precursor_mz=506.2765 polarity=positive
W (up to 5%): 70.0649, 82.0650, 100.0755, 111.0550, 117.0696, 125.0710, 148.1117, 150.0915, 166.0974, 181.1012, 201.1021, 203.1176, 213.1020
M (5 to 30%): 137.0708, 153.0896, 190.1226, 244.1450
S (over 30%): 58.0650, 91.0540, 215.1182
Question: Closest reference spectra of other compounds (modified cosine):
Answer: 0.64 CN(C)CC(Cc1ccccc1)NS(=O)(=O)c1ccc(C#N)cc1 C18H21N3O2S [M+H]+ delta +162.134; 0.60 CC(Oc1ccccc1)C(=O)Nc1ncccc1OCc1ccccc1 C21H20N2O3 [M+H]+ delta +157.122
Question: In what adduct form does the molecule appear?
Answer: [M+H]+
Question: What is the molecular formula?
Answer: C28H35N5O4
Question: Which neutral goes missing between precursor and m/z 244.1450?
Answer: C14H18N2O3
Question: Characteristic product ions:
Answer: 91.0540 = benzyl/tropylium
Question: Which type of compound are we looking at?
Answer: Organic acids and derivatives > Carboxylic acids and derivatives > Amino acids, peptides, and analogues
Question: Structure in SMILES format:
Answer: CN1N=C2CCN(C(=O)C(COCc3ccccc3)NC(=O)C(C)(C)N)CC2(Cc2ccccc2)C1=O
Question: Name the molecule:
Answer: Capromorelin
Question: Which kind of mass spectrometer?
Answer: Orbitrap ID-X
Question: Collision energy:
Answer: NCE 60%
